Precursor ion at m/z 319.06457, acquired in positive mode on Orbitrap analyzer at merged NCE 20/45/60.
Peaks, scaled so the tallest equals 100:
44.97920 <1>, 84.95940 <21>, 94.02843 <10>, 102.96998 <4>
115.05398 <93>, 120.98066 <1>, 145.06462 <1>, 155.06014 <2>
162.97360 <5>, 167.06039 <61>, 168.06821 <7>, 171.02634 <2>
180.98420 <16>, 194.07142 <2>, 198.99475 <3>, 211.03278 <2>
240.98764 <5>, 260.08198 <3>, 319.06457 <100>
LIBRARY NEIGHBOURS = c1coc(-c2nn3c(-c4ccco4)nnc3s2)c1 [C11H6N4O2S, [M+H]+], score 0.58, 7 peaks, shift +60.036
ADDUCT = [M+H]+
FORMULA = C17H10N4OS
RDBE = 15
